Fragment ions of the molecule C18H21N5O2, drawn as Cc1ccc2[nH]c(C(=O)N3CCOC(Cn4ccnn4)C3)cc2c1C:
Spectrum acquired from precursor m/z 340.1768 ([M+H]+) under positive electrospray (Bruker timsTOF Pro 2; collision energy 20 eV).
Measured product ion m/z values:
169.1092 -- 2 <C7H13N4O+>
172.0766 -- 100 <C11H10NO+>
195.0887 -- 6 <C8H11N4O2+>
271.1455 -- 6 <C16H19N2O2+>
340.1781 -- 5 <C18H22N5O2+>
CCS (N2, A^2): 183.1
